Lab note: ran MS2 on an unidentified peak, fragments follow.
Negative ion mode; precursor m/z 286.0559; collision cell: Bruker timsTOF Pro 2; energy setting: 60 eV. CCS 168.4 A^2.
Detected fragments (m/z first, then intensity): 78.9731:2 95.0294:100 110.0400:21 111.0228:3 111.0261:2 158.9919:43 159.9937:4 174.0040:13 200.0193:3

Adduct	[M-H]-
Formula	C12H14FNO4S
Smiles	O=C(O)C1CCCN(S(=O)(=O)c2ccc(F)cc2)C1
